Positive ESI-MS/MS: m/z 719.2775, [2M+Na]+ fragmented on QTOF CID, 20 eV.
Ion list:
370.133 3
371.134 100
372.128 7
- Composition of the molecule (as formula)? C17H16N8O
- Annotate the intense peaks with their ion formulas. 371.134 C17H16N8NaO+
